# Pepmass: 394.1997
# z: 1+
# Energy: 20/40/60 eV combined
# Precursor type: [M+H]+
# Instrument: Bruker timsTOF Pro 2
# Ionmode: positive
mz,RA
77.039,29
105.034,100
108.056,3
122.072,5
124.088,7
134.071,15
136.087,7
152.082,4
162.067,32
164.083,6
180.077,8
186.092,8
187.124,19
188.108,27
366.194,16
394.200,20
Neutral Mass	393.1913
Candidate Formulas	C20H23N7O2 (+2.8 ppm), C19H33ClFNO2S (+5.0 ppm), C14H27F4N3O5 (+9.5 ppm); 77 CHNOPSFCl formulas within 10 ppm
Formula	C20H23N7O2
Smiles	Cc1c(C(=O)NC2CCN(C(=O)c3ccccc3)CC2)nnn1-c1ccn(C)n1
Name	N-(1-benzoylpiperidin-4-yl)-5-methyl-1-(1-methyl-1H-pyrazol-3-yl)-1H-1,2,3-triazole-4-carboxamide
